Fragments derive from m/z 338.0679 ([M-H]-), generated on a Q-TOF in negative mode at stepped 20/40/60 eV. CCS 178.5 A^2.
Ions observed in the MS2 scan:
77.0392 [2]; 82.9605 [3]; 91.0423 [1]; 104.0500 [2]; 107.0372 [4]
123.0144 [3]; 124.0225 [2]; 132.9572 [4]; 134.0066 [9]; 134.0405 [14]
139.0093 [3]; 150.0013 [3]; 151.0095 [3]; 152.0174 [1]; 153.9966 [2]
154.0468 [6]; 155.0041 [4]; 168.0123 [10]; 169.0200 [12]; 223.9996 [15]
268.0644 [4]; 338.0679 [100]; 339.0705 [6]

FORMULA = C13H16F3NO4S
GROUPS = alcohol, aniline nitrogen, benzene ring, trifluoromethyl
SMILES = O=S(=O)(c1ccccc1NCC1(O)CCOCC1)C(F)(F)F
NAME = 4-{[(2-trifluoromethanesulfonylphenyl)amino]methyl}oxan-4-ol
